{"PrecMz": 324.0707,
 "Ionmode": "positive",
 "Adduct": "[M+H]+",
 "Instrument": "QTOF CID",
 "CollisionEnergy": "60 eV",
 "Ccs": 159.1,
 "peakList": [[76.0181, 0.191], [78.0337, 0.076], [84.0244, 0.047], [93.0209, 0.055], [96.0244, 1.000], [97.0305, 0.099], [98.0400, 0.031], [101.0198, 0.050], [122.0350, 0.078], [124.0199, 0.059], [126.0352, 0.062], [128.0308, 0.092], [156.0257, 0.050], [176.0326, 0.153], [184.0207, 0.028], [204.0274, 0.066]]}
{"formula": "C13H8F3N5O2", "smiles": "FC(F)(F)COc1ncccc1-c1nc(-c2cnccn2)no1"}
